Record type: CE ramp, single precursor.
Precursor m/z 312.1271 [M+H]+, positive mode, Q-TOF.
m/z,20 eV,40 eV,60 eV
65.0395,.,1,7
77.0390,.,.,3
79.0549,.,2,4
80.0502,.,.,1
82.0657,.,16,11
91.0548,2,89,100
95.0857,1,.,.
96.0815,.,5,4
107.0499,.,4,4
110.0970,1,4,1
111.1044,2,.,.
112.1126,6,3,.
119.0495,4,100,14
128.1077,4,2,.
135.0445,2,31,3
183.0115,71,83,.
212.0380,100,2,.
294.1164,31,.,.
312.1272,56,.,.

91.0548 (C7H7+) becomes the base peak at high energy, while 212.0380 (C9H10NO3S+) holds that role at low energy.
Which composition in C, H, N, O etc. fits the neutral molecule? C15H21NO4S
Propose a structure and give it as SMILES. CCC1(O)CCN(S(=O)(=O)c2cccc3c2OCC3)CC1
